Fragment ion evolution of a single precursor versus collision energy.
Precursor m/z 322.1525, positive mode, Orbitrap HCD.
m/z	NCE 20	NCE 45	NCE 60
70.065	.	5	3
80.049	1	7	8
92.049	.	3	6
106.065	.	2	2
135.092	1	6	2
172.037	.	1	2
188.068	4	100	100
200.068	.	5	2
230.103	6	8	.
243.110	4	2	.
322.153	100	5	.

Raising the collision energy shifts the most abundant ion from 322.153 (C17H19F3N3+) to 188.068 (C9H9F3N+).
Which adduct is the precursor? [M+H]+. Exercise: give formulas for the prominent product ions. 188.068 C9H9F3N+. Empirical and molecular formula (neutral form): C17H18F3N3. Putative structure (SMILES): FC(F)(F)c1cccc(N2CCN(Cc3ccncc3)CC2)c1.
